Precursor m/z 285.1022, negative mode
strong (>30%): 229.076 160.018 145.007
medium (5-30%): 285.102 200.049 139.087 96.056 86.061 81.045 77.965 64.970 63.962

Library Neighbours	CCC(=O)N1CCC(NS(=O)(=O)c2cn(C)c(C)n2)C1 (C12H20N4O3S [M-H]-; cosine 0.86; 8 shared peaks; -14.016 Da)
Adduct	[M-H]-
Formula	C11H18N4O3S
Precursor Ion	C11H17N4O3S-
Fragments	229.076 C8H13N4O2S-; 160.018 C4H6N3O2S-; 145.007 C4H5N2O2S-; 86.061 C4H8NO-; 81.045 C4H5N2-
Rdbe	5
Groups	amide; sulfonamide; pyrrolidine; pyrazole
Smiles	CCC(=O)N1CCC(NS(=O)(=O)c2ccnn2C)C1
Instrument	Orbitrap ID-X
Collision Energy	45% (normalized)
